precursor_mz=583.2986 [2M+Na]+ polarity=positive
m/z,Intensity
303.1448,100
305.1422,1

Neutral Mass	280.1535
Formula	C13H20N4O3
Instrument	Bruker timsTOF Pro 2
Collision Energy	20 eV
Ccs	250.2
